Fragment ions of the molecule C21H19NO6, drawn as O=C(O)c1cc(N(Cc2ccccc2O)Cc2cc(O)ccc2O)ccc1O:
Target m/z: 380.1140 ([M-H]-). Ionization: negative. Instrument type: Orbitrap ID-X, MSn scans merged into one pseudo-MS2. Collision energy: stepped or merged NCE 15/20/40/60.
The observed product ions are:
(107.0376;14) C6H5NO-; (108.0454;50) C6H6NO-; (152.0353;100) C7H6NO3-; (258.0762;30) C14H12NO4-;
(274.0713;37) C14H12NO5-; (380.1134;5) C21H18NO6-
